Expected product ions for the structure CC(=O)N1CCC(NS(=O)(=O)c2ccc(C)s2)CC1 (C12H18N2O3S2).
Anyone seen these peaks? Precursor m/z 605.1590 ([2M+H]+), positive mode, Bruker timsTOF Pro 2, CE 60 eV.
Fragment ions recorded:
m/z        intensità  assegnazione
--------------------------------
72.0444    0.02       C3H6NO+
84.0813    0.79       C5H10N+
97.0112    0.05       C5H5S+
113.0060   0.08
125.1083   0.05       C7H13N2+
126.0919   1.00       C7H12NO+
135.0930   0.02
160.9736   0.23       C5H5O2S2+
164.0565   0.03
205.0714   0.02
261.0726   0.09       C10H17N2O2S2+
Ion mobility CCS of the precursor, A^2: 223.0
